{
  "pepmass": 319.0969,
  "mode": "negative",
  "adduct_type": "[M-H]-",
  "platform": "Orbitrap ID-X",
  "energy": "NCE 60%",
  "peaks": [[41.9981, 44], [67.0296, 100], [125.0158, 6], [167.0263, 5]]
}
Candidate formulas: C15H17ClN4O2 (+0.5 ppm), C12H17F5O4 (-1.6 ppm), C13H18F6S (+2.6 ppm), C10H18Cl2N8 (+3.2 ppm), C13H16N6O2S (-4.3 ppm); 32 CHNOPSFCl formulas within 5 ppm. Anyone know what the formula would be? C15H17ClN4O2. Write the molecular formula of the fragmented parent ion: C15H16ClN4O2-. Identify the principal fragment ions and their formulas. 125.0158 C7H6Cl-; 67.0296 C3H3N2-; 41.9981 CNO-. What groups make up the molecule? amide, benzene ring, pyrazole, aryl chloride. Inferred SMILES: Cc1cc(C(=O)NC(C)(Cn2cccn2)C(N)=O)ccc1Cl.
